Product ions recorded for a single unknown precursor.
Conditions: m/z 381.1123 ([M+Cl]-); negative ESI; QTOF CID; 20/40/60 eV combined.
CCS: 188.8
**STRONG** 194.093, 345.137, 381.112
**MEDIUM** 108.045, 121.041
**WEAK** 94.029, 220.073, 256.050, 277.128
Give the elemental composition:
C17H19FN4O3
Putative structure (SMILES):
C(=O)(NCC(=O)NCc1ccc(OC)nc1)NCc1ccc(F)cc1
Name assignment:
2-({[(4-fluorophenyl)methyl]carbamoyl}amino)-N-[(6-methoxypyridin-3-yl)methyl]acetamide
